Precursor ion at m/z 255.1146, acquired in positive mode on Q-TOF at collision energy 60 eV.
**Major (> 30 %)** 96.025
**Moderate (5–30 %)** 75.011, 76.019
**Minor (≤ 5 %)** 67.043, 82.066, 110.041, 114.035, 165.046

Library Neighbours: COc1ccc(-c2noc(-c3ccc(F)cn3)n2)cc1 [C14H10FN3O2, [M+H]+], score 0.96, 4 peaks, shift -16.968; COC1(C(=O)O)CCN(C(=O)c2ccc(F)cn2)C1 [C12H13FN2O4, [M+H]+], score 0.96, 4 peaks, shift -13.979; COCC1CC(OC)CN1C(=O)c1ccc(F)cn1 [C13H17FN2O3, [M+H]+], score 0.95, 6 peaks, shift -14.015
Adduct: [M+H]+
Formula: C12H15FN2O3
Precursor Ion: C12H16FN2O3+
Fragments: 96.025 C5H3FN+
Name: [(2S,4S)-1-(5-fluoropyridine-2-carbonyl)-4-methoxypyrrolidin-2-yl]methanol
Smiles: c1nc(C(=O)N2CC(OC)CC2CO)ccc1F
